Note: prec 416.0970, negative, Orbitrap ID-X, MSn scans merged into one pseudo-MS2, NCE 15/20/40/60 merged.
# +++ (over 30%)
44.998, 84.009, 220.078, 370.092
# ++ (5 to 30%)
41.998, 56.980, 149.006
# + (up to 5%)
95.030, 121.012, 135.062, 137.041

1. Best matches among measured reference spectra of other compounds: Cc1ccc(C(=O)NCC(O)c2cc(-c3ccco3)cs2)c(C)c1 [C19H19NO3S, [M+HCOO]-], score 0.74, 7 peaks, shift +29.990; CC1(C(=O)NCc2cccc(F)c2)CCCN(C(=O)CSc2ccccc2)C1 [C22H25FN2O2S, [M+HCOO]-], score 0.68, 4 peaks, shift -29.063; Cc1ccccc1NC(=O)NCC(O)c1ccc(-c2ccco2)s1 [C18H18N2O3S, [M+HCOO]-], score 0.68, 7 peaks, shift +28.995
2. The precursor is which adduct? [M+HCOO]-
3. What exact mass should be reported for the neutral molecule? 371.0991
4. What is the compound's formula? C20H18FNO3S
5. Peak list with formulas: 370.092 C20H17FNO3S-; 220.078 C12H11FNO2-; 149.006 C8H5OS-; 135.062 C9H8F-; 84.009 C3H2NO2-; 41.998 CNO-
6. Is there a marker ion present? 41.998 = cyanate
7. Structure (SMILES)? O=C(NCC(O)c1ccc(-c2ccco2)s1)C1(c2ccc(F)cc2)CC1
